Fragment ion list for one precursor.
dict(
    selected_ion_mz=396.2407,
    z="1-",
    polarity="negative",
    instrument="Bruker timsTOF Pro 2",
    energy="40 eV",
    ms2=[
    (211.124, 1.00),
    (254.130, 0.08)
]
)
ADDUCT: [M-H]-
FORMULA: C22H31N5O2
SMILES: O=C(NC(c1nc2ccccc2[nH]1)C1CCCCC1)N1CC(N2CCC(O)C2)C1
